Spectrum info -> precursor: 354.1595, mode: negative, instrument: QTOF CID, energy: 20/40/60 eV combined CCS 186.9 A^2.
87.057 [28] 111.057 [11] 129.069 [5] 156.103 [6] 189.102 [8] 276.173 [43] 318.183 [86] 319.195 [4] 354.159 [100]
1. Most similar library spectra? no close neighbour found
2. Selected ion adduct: [M+Cl]-
3. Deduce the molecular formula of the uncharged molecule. C17H25N3O3
4. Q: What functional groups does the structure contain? amide; tertiary amine; benzene ring; morpholine
5. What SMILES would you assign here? CC(=O)NC(C)C(=O)NCc1ccccc1CN1CCOCC1
